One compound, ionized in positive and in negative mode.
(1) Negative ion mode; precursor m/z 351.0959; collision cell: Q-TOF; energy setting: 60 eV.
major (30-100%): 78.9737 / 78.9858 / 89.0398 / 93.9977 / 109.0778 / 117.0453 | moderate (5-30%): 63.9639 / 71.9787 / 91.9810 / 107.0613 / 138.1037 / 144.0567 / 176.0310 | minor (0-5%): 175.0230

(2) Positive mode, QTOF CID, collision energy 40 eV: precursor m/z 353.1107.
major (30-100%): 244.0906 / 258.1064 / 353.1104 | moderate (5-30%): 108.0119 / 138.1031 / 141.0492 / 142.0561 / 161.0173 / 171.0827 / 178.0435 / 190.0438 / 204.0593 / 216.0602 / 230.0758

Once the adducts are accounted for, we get 352.1032 from 351.0959 as [M-H]-, 352.1034 from 353.1107 as [M+H]+.
Question: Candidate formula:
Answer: C15H20N4O2S2
Question: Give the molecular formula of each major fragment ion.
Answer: from the [M-H]- precursor, 109.0778 C6H9N2-; 93.9977 CH4NO2S-; 78.9858 CH3O2S-; 78.9737 HNO2S-; 63.9639 O2S-
Question: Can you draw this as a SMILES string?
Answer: C1CCC(CNS(C)(=O)=O)CN1c1nnc(-c2ccccc2)s1
